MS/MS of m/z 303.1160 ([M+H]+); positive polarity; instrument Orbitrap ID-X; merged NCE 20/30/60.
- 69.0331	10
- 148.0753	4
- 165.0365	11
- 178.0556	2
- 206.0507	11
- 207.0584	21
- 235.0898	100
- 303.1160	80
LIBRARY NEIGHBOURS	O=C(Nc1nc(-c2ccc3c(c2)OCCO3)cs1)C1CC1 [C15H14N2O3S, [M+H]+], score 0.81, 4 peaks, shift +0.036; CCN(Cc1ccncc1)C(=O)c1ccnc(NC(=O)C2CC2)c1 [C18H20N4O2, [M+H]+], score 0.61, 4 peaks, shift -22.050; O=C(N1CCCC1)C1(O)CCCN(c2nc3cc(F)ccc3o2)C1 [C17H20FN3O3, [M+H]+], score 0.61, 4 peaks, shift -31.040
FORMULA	C16H18N2O2S
GROUPS	amide; benzene ring; thiazole
SMILES	CCOc1ccc(-c2nc(NC(=O)C3CC3)sc2C)cc1
NAME	N-[4-(4-ethoxyphenyl)-5-methyl-1,3-thiazol-2-yl]cyclopropanecarboxamide
